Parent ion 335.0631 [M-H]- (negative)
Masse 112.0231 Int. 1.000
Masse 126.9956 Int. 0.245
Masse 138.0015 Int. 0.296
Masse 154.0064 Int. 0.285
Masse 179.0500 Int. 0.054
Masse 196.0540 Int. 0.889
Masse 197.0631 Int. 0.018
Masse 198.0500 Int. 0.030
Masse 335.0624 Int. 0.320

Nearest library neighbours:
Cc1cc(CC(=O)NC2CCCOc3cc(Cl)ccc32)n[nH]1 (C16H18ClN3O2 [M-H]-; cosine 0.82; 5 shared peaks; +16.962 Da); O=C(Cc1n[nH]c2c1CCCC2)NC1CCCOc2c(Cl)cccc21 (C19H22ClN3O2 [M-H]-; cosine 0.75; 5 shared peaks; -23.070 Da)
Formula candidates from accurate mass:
C9H16F4N4OS2 (+0.6 ppm), C16H17ClN2O2S (+1.3 ppm), C11H23ClFO4PS (-7.0 ppm); 107 CHNOPSFCl formulas within 10 ppm
State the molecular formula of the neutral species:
C16H17ClN2O2S
Write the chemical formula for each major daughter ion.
196.0540 C10H11ClNO-, 154.0064 C7H5ClNO-, 138.0015 C6H4NOS-, 126.9956 C6H4ClO-, 112.0231 C5H6NS-
Resolved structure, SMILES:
O=C(NCc1ccsc1)NC1CCCOc2cc(Cl)ccc21
Instrument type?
Bruker timsTOF Pro 2
CE:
20 eV
CCS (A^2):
179.6
